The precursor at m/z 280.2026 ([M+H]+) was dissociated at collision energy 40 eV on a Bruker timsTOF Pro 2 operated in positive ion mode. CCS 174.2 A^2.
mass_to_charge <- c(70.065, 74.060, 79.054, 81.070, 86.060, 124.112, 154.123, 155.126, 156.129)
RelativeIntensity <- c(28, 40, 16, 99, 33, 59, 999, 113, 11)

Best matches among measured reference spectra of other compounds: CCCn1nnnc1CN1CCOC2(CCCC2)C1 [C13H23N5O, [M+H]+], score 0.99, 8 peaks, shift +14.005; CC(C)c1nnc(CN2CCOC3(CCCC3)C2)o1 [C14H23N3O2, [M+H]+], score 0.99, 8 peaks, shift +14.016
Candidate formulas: C8H25N9S (-0.1 ppm), C15H25N3O2 (+2.3 ppm), C14H30ClNO2 (-4.2 ppm), C10H26ClN7 (+5.4 ppm), C8H22FN9O (+7.8 ppm); 8 CHNOPSFCl formulas within 10 ppm
Which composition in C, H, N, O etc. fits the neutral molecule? C15H25N3O2
Proposed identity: 9-[(5-tert-butyl-1,3,4-oxadiazol-2-yl)methyl]-6-oxa-9-azaspiro[4.5]decane
Structure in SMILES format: C1CCC2(C1)CN(Cc1nnc(C(C)(C)C)o1)CCO2
